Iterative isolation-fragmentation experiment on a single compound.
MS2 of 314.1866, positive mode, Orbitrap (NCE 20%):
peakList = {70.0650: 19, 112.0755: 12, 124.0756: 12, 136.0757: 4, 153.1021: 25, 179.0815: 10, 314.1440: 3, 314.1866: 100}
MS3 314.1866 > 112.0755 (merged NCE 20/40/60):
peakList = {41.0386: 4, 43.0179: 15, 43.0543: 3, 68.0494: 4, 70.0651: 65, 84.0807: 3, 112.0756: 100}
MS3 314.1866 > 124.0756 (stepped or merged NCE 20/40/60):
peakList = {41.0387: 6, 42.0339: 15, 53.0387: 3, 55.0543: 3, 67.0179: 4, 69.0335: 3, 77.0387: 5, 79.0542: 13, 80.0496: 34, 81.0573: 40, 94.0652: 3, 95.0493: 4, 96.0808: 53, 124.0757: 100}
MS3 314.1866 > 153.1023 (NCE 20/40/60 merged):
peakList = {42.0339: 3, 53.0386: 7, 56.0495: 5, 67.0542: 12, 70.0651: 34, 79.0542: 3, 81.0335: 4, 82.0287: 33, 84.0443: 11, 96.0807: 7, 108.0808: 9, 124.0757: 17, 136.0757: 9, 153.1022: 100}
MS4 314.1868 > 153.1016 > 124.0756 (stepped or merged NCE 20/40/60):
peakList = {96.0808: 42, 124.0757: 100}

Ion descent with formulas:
C18H24N3O2+ -(C12H14N2O)-> C6H10NO+
C18H24N3O2+ -(C11H14N2O)-> C7H10NO+
C18H24N3O2+ -(C10H11NO)-> C8H13N2O+ -(CH3N)-> C7H10NO+
1. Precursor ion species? [M+H]+
2. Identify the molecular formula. C18H23N3O2
3. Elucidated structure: Cc1cc(C)c(NC(=O)N2CCCC2c2cc(C)no2)c(C)c1
